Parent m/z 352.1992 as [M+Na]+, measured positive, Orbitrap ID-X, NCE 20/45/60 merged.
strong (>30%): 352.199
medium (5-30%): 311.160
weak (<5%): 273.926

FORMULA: C19H27N3O2
PRECURSOR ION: C19H27N3NaO2+
SMILES: CC(C)(C)c1ccc(OCC2CCN(C(=O)C3CC=CC3)C2)nn1
NAME: 3-tert-butyl-6-{[1-(cyclopent-3-ene-1-carbonyl)pyrrolidin-3-yl]methoxy}pyridazine
